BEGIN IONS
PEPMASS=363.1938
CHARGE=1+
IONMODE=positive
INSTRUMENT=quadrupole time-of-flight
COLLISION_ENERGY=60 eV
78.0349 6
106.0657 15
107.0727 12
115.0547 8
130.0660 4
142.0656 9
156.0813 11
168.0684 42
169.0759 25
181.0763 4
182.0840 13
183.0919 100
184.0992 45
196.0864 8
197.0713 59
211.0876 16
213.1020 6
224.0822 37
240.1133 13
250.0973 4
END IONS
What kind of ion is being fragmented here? [M+H]+
Which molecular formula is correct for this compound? C20H22N6O
Functional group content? amide; aniline nitrogen; benzene ring; pyridine
Structure, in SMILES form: Cc1nc(C)n(C2CN(C(=O)c3ccc(N(C)c4ccccc4)nc3)C2)n1
